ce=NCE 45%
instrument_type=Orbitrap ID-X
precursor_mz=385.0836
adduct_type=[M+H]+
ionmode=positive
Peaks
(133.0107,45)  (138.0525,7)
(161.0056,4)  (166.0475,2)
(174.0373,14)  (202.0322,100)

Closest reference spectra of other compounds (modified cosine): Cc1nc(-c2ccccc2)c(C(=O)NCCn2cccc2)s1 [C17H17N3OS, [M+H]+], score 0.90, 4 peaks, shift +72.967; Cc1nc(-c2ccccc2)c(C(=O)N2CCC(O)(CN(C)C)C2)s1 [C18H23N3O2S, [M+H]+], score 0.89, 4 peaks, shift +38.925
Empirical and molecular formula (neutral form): C17H15F3N2O3S
Q: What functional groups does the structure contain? carboxylic acid; amide; benzene ring; pyrrolidine; thiazole; trifluoromethyl
Top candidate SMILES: Cc1nc(-c2ccccc2)c(C(=O)N2CC(C(=O)O)C(C(F)(F)F)C2)s1
